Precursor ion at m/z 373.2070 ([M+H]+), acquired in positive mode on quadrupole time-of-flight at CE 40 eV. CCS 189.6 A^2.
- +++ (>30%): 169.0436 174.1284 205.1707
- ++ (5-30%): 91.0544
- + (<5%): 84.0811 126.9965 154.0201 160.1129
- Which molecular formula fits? C20H28N4OS
- Give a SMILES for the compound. CC(C)c1cnc(NC(=O)N(C)CC2CCN(Cc3ccccc3)C2)s1
